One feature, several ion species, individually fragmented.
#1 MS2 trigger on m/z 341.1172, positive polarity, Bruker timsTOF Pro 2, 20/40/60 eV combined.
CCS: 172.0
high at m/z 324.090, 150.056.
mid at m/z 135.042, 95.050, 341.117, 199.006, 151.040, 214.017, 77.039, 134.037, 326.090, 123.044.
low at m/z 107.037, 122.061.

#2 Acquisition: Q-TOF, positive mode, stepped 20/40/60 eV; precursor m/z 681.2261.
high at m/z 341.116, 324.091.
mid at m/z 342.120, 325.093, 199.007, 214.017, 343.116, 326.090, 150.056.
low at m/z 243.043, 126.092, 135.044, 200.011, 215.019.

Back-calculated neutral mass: 340.1099 from 341.1172 as [M+H]+; 340.1094 from 681.2261 as [2M+H]+.
{"formula": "C15H20N2O5S", "fragments": "from the [2M+H]+ precursor, 341.116 C15H21N2O5S+; 324.091 C15H18NO5S+; 243.043 C9H11N2O4S+; 214.017 C8H8NO4S+; 150.056 C8H8NO2+", "smiles": "c1cc(OC)c(C(N)=O)cc1S(=O)(=O)N1CCC2(CCOC2)C1"}
